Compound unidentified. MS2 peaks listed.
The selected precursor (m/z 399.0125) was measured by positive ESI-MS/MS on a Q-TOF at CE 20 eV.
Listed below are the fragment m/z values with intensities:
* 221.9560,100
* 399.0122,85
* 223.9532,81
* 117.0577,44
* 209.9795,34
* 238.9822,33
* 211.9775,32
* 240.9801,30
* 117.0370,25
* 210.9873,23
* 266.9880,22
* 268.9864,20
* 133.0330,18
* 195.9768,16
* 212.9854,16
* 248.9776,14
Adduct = [M+H]+
Formula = C14H15BrN4O3S
Groups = amide, benzene ring, aryl bromide
Smiles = CC1(NC(=O)c2cn(-c3cccc(Br)c3)nn2)CCS(=O)(=O)C1
Name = 1-(3-bromophenyl)-N-(3-methyl-1,1-dioxo-1lambda6-thiolan-3-yl)-1H-1,2,3-triazole-4-carboxamide
